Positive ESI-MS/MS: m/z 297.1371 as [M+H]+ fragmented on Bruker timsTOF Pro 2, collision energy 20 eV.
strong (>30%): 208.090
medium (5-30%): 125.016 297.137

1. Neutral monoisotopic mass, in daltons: 296.1292
2. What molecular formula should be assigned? C15H21ClN2O2
3. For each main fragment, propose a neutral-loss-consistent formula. 208.090 C12H15ClN+; 125.016 C7H6Cl+
4. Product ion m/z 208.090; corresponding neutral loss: C3H7NO2
5. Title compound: 2-({1-[(2-chlorophenyl)methyl]piperidin-4-yl}(methyl)amino)acetic acid
6. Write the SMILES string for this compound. CN(CC(=O)O)C1CCN(Cc2ccccc2Cl)CC1
